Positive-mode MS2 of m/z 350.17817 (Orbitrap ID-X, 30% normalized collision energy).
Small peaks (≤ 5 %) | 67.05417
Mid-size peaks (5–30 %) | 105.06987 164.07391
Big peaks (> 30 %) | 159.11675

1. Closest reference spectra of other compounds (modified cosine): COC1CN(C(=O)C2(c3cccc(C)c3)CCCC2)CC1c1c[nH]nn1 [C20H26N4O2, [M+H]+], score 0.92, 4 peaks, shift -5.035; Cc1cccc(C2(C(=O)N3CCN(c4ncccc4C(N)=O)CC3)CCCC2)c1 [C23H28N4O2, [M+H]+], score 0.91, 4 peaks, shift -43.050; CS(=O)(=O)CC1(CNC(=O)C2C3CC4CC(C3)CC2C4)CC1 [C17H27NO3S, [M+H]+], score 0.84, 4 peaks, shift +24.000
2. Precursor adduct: [M+H]+
3. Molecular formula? C19H27NO3S
4. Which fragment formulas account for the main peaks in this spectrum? 164.07391 C6H14NO2S+, 159.11675 C12H15+, 105.06987 C8H9+
5. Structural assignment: C1CC(S(C)(=O)=O)CN(C(=O)C2(c3cccc(C)c3)CCCC2)C1
